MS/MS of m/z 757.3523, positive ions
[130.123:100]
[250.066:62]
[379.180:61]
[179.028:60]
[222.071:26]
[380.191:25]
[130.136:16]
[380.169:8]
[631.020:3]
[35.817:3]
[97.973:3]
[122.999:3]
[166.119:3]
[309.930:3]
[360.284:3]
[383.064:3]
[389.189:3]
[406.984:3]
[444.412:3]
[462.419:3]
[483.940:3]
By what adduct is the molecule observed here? [2M+H]+. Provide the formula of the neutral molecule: C18H26N4O3S. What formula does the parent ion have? C36H53N8O6S2+. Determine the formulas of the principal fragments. 379.180 C18H27N4O3S+; 179.028 C8H7N2OS+; 130.123 C7H16NO+. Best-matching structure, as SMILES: CCOC1CCN(C(=O)C(C)NC(=O)c2cc3c(C)nn(C)c3s2)CC1. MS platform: Bruker timsTOF Pro 2. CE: 40 eV. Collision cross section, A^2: 278.9.
